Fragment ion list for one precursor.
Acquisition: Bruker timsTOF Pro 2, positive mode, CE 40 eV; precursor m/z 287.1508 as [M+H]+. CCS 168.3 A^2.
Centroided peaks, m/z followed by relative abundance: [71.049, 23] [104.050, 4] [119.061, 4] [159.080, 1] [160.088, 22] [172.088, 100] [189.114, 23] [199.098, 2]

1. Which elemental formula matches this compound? C15H18N4O2
2. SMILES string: O=C(NCCc1nc(-c2ccccc2)n[nH]1)C1CCCO1
